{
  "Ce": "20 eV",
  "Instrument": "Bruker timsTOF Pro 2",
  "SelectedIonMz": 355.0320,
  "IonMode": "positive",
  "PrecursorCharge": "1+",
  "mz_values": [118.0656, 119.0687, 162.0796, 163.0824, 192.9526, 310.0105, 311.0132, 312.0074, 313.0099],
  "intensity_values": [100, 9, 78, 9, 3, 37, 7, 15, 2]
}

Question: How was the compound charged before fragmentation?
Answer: [M+H]+
Question: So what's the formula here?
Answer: C15H12ClFN2O3S
Question: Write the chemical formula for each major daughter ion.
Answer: 310.0105 C14H10ClFNO2S+, 192.9526 C6H3ClFO2S+, 118.0656 C8H8N+
Question: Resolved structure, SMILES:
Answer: c1(S(=O)(=O)N2c3ccccc3CC2C(N)=O)ccc(Cl)cc1F
